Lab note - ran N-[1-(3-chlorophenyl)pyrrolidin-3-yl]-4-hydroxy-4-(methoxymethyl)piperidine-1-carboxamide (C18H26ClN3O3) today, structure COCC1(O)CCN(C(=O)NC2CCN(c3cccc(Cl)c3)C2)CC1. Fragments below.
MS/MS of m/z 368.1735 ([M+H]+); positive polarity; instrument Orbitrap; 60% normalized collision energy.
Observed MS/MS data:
major (30-100%): 96.080,180.057
moderate (5-30%): 67.054,68.049,69.070,79.054,81.057,94.065,138.010,159.041,178.042,223.064
